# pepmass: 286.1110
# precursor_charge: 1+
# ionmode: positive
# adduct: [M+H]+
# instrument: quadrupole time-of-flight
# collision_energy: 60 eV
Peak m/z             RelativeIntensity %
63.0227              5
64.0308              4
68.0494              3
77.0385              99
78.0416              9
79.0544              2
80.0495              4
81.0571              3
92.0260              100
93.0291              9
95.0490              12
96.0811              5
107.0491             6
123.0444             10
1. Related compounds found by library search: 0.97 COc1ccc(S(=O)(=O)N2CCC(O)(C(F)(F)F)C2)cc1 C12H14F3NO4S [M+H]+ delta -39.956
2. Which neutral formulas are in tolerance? C13H19NO4S (+0.9 ppm), C13H17ClFN3O (-2.4 ppm), C14H20FNS2 (+5.6 ppm), C9H19NO9 (-7.9 ppm), C11H22ClFNO2P (-8.2 ppm); 28 CHNOPSFCl formulas within 10 ppm
3. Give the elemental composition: C13H19NO4S
4. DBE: 5
5. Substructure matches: alcohol; methoxy; sulfonamide; benzene ring; pyrrolidine
6. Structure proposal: COc1ccc(S(=O)(=O)N2CC(C)C(CO)C2)cc1
7. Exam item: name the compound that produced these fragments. [(3S,4S)-1-(4-methoxybenzenesulfonyl)-4-methylpyrrolidin-3-yl]methanol
